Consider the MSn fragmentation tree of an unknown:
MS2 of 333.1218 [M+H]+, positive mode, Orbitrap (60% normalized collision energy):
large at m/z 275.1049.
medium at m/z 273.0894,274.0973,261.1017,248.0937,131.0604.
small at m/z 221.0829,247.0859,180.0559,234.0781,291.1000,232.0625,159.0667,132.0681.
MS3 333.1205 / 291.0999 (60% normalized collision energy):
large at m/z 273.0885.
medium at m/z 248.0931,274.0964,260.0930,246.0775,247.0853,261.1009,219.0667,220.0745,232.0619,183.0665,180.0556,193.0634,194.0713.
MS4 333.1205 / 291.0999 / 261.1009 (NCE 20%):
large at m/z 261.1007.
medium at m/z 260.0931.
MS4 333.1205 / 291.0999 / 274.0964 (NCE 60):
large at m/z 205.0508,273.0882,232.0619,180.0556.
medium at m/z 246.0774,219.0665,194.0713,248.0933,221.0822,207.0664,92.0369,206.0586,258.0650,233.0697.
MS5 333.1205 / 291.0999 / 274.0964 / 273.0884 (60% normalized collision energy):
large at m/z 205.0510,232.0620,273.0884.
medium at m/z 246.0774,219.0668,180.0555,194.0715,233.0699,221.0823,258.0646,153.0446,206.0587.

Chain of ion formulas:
C16H13N8O+, minus CH2N2 gives C15H11N6O+, minus NO gives C15H11N5+
C16H13N8O+, minus CH2N2 gives C15H11N6O+, minus HO gives C15H10N6+, minus H gives C15H9N6+
- From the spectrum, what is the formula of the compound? C16H12N8O
- Best-matching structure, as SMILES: Cc1nc2ccc(-n3c(-c4nonc4N)nc4cnccc43)cc2[nH]1
